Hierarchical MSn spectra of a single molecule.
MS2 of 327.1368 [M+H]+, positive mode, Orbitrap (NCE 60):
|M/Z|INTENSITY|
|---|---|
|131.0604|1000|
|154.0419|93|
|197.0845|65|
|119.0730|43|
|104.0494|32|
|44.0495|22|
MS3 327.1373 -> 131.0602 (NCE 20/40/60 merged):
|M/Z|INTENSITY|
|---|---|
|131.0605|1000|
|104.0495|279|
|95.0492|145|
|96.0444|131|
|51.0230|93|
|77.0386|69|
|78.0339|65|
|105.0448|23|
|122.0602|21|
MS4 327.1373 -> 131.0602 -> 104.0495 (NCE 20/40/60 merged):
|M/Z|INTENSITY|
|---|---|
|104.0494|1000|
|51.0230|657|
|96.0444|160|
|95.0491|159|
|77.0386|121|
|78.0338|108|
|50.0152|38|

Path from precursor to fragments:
C18H20ClN4+ -(C10H13ClN2)-> C8H7N2+ -(CHN)-> C7H6N+
formula	C18H19ClN4
class	Organoheterocyclic compounds > Diazinanes > Piperazines
smiles	c1[nH]c2ncccc2c1CN1CCN(c2ccc(Cl)cc2)CC1
